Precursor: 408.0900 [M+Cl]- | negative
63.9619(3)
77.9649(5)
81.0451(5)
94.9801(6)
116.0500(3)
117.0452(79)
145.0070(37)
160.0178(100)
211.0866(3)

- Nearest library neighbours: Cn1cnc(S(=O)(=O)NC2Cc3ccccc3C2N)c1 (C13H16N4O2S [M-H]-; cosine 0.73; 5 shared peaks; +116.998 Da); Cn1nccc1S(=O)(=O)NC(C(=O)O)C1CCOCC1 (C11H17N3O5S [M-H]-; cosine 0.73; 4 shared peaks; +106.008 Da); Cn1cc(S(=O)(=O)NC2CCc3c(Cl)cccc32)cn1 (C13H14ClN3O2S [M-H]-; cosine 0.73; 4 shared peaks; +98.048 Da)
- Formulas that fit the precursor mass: C17H19N5O3S (-0.7 ppm), C15H13F2N9O (-1.4 ppm), C14H20FN5O4S (-3.8 ppm); 46 CHNOPSFCl formulas within 5 ppm
- What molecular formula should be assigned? C17H19N5O3S
- For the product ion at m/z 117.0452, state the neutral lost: C10H14ClN3O3S
- Candidate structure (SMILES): Cn1cnc(S(=O)(=O)N2CCC(C(=O)Nc3cccc(C#N)c3)CC2)c1
- Molecule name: N-(3-cyanophenyl)-1-[(1-methyl-1H-imidazol-4-yl)sulfonyl]piperidine-4-carboxamide
- Instrument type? Orbitrap ID-X
- Collision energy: NCE 60
